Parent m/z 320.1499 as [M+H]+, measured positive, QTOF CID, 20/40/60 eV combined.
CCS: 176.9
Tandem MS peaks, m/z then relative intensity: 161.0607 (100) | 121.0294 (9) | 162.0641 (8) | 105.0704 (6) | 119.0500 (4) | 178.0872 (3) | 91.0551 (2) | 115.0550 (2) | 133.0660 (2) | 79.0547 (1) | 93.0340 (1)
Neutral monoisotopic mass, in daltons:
319.1420
What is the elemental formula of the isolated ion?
C17H22NO5+
Fragment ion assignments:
161.0607 C10H9O2+, 121.0294 C7H5O2+, 105.0704 C8H9+
Peak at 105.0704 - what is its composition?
C8H9+
Going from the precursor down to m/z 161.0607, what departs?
C7H13NO3
Assigned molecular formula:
C17H21NO5
Compute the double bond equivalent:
8
Present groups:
carboxylic acid; amide; benzene ring
Candidate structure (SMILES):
C=CCOc1ccc(C(=O)NC2(CC(=O)O)CCOCC2)cc1
